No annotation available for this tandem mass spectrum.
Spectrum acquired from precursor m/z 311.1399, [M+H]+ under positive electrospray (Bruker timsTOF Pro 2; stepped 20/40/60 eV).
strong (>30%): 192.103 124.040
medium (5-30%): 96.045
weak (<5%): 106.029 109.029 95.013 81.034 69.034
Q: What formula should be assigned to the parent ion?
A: C18H19N2O3+
Q: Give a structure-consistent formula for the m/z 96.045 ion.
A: C5H6NO+
Q: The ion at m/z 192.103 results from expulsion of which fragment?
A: C7H5NO
Q: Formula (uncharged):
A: C18H18N2O3
Q: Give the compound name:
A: 3-[(3-cyanophenoxy)methyl]-N-cyclopentylfuran-2-carboxamide
Q: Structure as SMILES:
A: N#Cc1cccc(OCc2ccoc2C(=O)NC2CCCC2)c1
